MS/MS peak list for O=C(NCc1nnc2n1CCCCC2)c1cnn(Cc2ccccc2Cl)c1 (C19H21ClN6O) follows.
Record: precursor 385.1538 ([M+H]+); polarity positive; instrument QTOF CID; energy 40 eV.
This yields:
Strong: [219.033	125.016]
Medium: [150.103	385.154]
Weak: [138.103]
Collision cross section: 200.9
